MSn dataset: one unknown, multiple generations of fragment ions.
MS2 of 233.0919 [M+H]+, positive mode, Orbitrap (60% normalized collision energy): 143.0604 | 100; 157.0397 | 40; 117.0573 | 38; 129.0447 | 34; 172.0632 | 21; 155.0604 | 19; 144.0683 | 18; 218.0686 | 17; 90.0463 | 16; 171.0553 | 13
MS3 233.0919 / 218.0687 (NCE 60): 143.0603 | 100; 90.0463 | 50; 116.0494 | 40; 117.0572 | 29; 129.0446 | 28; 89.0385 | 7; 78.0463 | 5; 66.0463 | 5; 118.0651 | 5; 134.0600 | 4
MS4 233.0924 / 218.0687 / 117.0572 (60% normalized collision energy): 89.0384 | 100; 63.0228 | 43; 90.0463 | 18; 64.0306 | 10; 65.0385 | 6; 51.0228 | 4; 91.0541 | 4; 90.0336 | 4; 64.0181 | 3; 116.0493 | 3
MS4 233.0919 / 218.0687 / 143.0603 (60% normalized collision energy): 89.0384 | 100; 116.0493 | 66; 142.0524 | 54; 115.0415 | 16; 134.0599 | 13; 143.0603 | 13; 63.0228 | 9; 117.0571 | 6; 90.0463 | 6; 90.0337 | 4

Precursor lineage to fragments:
C12H13N2O3+, minus CH3 gives C11H10N2O3+, minus C2H3O3 gives C9H7N2+
Formula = C12H12N2O3
Smiles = COc1ccc(C)cc1-n1ccc(C(=O)O)n1
